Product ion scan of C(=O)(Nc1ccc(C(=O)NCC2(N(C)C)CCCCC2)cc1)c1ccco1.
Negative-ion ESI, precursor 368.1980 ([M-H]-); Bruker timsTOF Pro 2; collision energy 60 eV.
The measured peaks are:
+++ (> 30 %)	185.0489 [C11H7NO2-]
++ (5–30 %)	67.0192 [C4H3O-] 92.0519 [C6H6N-] 118.0305 [C7H4NO-] 173.0340
+ (≤ 5 %)	92.9968 [C5HO2-] 117.0226 [C7H3NO-] 118.0265 199.0652 255.1115
CCS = 206.6
